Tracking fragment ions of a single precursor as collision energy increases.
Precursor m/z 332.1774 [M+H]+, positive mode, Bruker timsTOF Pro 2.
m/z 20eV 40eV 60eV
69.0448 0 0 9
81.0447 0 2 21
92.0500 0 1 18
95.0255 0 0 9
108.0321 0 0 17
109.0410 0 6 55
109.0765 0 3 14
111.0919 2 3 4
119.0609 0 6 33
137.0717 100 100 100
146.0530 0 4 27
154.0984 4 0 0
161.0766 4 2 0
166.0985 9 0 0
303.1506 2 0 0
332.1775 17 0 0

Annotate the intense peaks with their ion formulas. 146.0530 C10H7F+; 119.0609 C7H7N2+; 109.0765 C6H9N2+; 108.0321 C5H4N2O+; 92.0500 C6H6N+; 81.0447 C4H5N2+. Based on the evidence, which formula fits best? C18H22FN3O2. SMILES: c1cc(C2OCCC2CNC(=O)c2cn[nH]c2CCC)ccc1F.
